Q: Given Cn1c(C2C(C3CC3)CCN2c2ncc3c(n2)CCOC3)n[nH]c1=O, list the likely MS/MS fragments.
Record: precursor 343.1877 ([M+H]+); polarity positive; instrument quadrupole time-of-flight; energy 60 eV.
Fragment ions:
**big peaks** 214.1345 [C13H16N3+], 164.0825 [C8H10N3O+], 134.0716 [C7H8N3+]
**mid-size peaks** 202.0984 [C11H12N3O+], 176.0826 [C9H10N3O+], 172.0870 [C10H10N3+], 122.0713 [C6H8N3+], 80.0501
Collision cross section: 182.7
